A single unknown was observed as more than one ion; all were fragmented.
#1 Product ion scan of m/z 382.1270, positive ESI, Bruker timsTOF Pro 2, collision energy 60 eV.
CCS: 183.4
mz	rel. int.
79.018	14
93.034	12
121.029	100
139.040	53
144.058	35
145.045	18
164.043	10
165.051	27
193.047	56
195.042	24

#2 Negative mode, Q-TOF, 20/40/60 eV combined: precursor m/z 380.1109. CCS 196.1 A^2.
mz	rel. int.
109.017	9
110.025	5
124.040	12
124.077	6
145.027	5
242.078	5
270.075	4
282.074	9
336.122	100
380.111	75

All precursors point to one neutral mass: 381.1197 from 382.1270 as [M+H]+; 381.1182 from 380.1109 as [M-H]-.
Which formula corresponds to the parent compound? C19H18F3NO4
Determine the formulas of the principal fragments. from the [M+H]+ precursor, 195.042 C11H6F3+, 165.051 C10H7F2+, 145.045 C10H6F+, 139.040 C7H7O3+, 121.029 C7H5O2+
Predicted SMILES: Cc1oc(CN(C)C(=O)C2CC2c2ccccc2C(F)(F)F)cc1C(=O)O
